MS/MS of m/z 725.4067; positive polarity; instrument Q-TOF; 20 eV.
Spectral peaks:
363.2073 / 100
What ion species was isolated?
[2M+H]+
Neutral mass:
362.1994
Formula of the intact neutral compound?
C23H26N2O2
